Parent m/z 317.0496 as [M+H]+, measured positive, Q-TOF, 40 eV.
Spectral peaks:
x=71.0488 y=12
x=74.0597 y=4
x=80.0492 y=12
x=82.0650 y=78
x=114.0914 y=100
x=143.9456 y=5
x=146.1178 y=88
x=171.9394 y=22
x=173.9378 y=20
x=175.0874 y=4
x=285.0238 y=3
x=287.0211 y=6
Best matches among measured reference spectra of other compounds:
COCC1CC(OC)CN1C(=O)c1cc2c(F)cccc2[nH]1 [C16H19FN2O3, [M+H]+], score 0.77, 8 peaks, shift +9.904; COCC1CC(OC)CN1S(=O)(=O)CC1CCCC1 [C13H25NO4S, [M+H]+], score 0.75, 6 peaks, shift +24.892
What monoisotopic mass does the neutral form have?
316.0423
Which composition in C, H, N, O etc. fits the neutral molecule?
C12H17BrN2O3
Give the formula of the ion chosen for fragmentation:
C12H18BrN2O3+
Which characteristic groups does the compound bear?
amide, methoxy, pyrrolidine, aryl bromide
Putative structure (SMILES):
COCC1CC(OC)CN1C(=O)c1cc(Br)c[nH]1
